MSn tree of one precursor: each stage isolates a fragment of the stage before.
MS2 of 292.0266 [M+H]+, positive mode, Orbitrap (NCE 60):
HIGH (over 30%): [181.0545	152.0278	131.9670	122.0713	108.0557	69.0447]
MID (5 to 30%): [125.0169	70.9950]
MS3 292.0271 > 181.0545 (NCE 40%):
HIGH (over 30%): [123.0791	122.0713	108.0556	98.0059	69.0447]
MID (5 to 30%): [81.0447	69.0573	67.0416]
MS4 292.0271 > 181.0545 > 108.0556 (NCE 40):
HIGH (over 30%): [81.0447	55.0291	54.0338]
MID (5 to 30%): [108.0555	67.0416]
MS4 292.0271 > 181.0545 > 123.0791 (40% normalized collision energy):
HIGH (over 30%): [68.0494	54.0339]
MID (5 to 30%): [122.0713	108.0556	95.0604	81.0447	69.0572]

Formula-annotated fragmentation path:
C8H11ClN5O3S+ -(CH2ClNO3)-> C7H9N4S+ -(C2H3NS)-> C5H6N3+
{"formula": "C8H10ClN5O3S", "class": "Thiazoles", "smiles": "C1OCN(Cc2cnc(Cl)s2)C(=N[N+](=O)[O-])N1C", "name": "Thiamethoxam"}
